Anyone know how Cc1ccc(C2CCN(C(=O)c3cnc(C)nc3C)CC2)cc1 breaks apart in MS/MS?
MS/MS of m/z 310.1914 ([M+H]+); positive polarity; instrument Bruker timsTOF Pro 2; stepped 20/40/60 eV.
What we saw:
MZ = np.array([66.0343, 80.0496, 84.0809, 94.0289, 96.0448, 107.0606, 135.0558, 137.0716, 174.1285, 176.1442, 310.1919])
h = np.array([4, 5, 6, 24, 7, 8, 36, 24, 9, 27, 100])
annotation = ["C4H4N+", "C5H6N+", "C5H10N+", "", "C5H6NO+", "C6H7N2+", "C7H7N2O+", "C7H9N2O+", "C12H16N+", "C12H18N+", "C19H24N3O+"]
CCS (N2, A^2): 185.9
